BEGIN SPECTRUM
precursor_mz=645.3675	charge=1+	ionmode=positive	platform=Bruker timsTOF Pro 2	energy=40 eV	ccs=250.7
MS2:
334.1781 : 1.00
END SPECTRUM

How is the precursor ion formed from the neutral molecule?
[2M+Na]+
Based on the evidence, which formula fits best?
C20H25NO2
Which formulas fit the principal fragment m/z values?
334.1781 C20H25NNaO2+
